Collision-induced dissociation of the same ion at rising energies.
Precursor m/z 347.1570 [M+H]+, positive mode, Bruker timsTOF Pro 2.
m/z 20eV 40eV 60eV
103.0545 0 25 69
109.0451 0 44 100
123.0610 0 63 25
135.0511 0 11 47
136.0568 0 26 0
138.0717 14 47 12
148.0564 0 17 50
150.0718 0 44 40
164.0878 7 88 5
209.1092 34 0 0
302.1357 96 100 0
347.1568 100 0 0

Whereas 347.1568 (C19H21F2N2O2+) is the most intense fragment under gentle conditions, 109.0451 (C7H6F+) prevails under harsh ones.
1. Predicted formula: C19H20F2N2O2
2. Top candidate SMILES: NC(=O)C(Cc1ccc(F)cc1)N1CCOC(c2cccc(F)c2)C1
3. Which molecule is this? 3-(4-fluorophenyl)-2-[2-(3-fluorophenyl)morpholin-4-yl]propanamide
